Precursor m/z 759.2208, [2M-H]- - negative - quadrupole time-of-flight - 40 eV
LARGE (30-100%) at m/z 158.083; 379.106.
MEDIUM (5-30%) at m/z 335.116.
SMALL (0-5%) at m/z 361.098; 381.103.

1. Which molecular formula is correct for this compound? C18H21ClN2O5
2. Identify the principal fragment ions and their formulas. 379.106 C18H20ClN2O5-; 335.116 C17H20ClN2O3-; 158.083 C7H12NO3-
3. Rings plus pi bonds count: 9
4. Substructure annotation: carboxylic acid; amide; lactam; benzene ring; aryl chloride
5. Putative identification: 2-{1-[1-(4-chlorophenyl)-2-oxopyrrolidin-3-yl]-N-(oxan-4-yl)formamido}acetic acid
6. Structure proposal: O=C(O)CN(C(=O)C1CCN(c2ccc(Cl)cc2)C1=O)C1CCOCC1
